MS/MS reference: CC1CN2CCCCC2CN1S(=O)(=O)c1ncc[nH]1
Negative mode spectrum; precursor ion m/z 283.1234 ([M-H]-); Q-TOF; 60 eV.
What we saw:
m/z | интенсивность | отнесение
:--- | :--- | :---
129.984 | 0.10 | C3H2N2O2S-
82.017 | 1.00 | 
66.022 | 0.62 | C3H2N2-
65.014 | 0.14 | C3HN2-
Ion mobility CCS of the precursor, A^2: 164.2
